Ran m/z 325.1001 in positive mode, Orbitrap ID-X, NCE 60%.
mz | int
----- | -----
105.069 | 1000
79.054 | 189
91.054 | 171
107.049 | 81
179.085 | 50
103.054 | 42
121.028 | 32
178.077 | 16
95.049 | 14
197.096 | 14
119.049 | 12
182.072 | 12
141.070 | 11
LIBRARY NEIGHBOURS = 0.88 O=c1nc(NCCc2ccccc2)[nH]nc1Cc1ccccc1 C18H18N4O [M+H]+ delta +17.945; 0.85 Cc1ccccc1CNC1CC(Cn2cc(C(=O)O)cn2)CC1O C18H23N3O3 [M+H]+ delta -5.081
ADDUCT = [M+H]+
CANDIDATE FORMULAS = C8H20ClF2N4O3P (-0.4 ppm), C10H17F5N2O2S (-0.8 ppm), C18H16N2O2S (-1.3 ppm), C11H16N8S2 (-3.4 ppm); 36 CHNOPSFCl formulas within 5 ppm
FORMULA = C18H16N2O2S
FRAGMENTS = 121.028 C7H5O2+, 107.049 C7H7O+, 105.069 C8H9+, 103.054 C8H7+, 91.054 C7H7+, 79.054 C6H7+
GROUPS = amide, benzene ring, thiazole
SMILES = O=C(Nc1nccs1)c1ccccc1OCCc1ccccc1
